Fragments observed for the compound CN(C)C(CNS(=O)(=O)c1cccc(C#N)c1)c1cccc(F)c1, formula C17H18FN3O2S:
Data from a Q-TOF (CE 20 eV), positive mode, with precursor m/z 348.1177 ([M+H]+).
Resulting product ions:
intense, 30-100%:
137.064 303.060 [C15H12FN2O2S+] 348.118 [C17H19FN3O2S+]
moderate, 5-30%:
136.056 [C8H7FN+] 165.996 [C7H4NO2S+] 166.103 [C10H13FN+] 305.060
